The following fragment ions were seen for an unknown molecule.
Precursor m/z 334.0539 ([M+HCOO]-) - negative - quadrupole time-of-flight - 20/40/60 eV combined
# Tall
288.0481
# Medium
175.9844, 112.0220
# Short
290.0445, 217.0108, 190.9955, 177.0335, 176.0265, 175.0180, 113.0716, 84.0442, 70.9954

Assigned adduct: [M+HCOO]-. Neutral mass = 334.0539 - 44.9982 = 289.0557 Da.
Accurate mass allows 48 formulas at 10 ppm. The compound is C10H15N3O3S2 (+0.7 ppm, 5 rings plus double bonds).
MS2 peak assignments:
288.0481 C10H14N3O3S2-, loss of formic acid from the adduct (CH2O2)
217.0108 C7H9N2O2S2-, loss of C4H7NO3
175.9844 C5H6NO2S2-, loss of C6H10N2O3
112.0220 C5H6NS-, loss of C6H10N2O5S
Solution: N-{1-[(2,4-dimethyl-1,3-thiazol-5-yl)sulfonyl]azetidin-3-yl}acetamide (C10H15N3O3S2), SMILES CC(=O)NC1CN(S(=O)(=O)c2sc(C)nc2C)C1.
